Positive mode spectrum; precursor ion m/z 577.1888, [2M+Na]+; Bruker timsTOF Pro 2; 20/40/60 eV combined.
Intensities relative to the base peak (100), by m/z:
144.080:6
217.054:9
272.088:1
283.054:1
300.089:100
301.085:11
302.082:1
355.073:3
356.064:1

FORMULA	C12H15N5OS
SMILES	Cc1cccc(NC(=O)CSc2nnnn2C)c1C
NAME	N-(2,3-dimethylphenyl)-2-[(1-methyl-1H-1,2,3,4-tetrazol-5-yl)sulfanyl]acetamide
